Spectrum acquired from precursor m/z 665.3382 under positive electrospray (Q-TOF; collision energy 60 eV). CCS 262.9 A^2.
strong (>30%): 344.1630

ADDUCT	[2M+Na]+
FORMULA	C18H24FNO3
FRAGMENTS	344.1630 C18H24FNNaO3+
